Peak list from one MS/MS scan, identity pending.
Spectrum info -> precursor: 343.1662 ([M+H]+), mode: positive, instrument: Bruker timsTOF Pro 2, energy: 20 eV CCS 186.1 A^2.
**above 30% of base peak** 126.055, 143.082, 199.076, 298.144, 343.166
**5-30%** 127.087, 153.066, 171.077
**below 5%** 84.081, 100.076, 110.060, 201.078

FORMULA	C19H22N2O4
SMILES	CCc1ccc(-c2ccc(C(=O)N3CCCC(O)(C(N)=O)C3)o2)cc1
NAME	1-[5-(4-ethylphenyl)furan-2-carbonyl]-3-hydroxypiperidine-3-carboxamide
